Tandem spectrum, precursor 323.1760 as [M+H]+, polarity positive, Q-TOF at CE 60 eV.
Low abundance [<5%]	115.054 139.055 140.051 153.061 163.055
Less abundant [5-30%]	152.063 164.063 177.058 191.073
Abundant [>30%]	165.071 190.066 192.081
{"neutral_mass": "322.1681", "precursor_ion": "C20H23N2O2+", "fragments": "192.081 C14H10N+, 191.073 C14H9N+, 190.066 C14H8N+, 177.058 C13H7N+, 165.071 C13H9+", "formula": "C20H22N2O2", "rdbe": "11", "groups": "alcohol; methoxy; tertiary amine; nitrile; benzene ring; pyrrolidine", "smiles": "COC1CC(CO)N(Cc2ccc(-c3ccccc3C#N)cc2)C1"}
